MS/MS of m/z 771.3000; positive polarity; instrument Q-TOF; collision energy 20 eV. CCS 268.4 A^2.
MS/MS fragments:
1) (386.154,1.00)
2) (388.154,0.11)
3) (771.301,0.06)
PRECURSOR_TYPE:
[2M+H]+
Give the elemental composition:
C20H23N3O3S
